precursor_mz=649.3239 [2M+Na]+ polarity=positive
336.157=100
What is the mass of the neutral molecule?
313.1678
Formula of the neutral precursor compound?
C19H23NO3
Peak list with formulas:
336.157 C19H23NNaO3+
MS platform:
Bruker timsTOF Pro 2
Which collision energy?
20 eV
CCS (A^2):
253.4
